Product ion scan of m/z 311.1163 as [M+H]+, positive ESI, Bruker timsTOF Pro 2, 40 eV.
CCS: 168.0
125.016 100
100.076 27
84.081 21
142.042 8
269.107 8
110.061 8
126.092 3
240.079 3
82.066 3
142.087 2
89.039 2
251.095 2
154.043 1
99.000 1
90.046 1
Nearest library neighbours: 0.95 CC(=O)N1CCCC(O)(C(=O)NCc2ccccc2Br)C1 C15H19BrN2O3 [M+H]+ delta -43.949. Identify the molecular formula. C15H19ClN2O3. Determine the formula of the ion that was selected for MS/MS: C15H20ClN2O3+. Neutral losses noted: C2H2O (ketene) to 269.107. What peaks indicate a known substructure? 125.016 = chlorobenzyl; 84.081 = tetrahydropyridinium (piperidine type). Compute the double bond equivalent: 7. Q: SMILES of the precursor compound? CC(=O)N1CCCC(O)(C(=O)NCc2ccccc2Cl)C1.
